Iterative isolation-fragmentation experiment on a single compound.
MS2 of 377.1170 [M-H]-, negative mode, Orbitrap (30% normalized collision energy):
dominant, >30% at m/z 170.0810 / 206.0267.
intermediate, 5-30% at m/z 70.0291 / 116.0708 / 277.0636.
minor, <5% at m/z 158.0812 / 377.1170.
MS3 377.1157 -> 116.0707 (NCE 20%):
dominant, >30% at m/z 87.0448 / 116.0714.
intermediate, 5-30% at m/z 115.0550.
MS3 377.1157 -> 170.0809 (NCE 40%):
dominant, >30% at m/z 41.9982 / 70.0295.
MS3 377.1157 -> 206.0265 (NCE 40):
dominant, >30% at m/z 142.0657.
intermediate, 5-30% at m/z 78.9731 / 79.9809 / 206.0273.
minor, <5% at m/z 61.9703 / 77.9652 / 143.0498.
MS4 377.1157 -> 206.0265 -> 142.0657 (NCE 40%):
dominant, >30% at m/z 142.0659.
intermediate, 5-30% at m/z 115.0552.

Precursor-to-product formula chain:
C18H21N2O5S- -(C8H13NO3)-> C10H8NO2S-
{"formula": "C18H22N2O5S", "name": "2,2-dimethyl-3-[3-(naphthalene-2-sulfonamido)propanamido]propanoic acid", "smiles": "CC(C)(CNC(=O)CCNS(=O)(=O)c1ccc2ccccc2c1)C(=O)O"}
